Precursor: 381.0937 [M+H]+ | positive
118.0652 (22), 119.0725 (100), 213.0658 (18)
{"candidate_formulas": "C17H20N2O4S2 (-0.1 ppm), C11H18Cl2N8O3 (-3.9 ppm), C22H17FO3S (-4.8 ppm); 88 CHNOPSFCl formulas within 5 ppm", "formula": "C17H20N2O4S2", "rdbe": "9", "smiles": "Cc1ccc(S(=O)(=O)N2CCc3ccccc32)c(C)c1NS(C)(=O)=O", "instrument": "Orbitrap ID-X", "collision_energy": "NCE 15%"}
